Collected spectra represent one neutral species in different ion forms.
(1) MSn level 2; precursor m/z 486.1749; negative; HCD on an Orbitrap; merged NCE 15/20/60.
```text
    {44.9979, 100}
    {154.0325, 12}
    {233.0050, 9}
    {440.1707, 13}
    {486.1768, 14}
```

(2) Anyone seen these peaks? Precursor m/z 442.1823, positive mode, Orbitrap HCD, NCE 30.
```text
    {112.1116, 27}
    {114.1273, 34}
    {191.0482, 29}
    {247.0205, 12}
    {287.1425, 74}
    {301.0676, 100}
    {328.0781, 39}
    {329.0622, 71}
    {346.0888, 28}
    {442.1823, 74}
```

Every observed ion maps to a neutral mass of 441.1767 from 486.1749 as [M+HCOO]-, 441.1750 from 442.1823 as [M+H]+.
What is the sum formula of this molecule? C20H31N3O4S2
Interpreted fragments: from the [M+HCOO]- precursor, 440.1707 C20H30N3O4S2-
Give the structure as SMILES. CC1CCC(NC(=O)C2CCN(S(=O)(=O)c3cc(C(=O)N(C)C)cs3)CC2)CC1
Annotated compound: 1-{[4-(DIMETHYLCARBAMOYL)THIOPHEN-2-YL]SULFONYL}-N-(4-METHYLCYCLOHEXYL)PIPERIDINE-4-CARBOXAMIDE
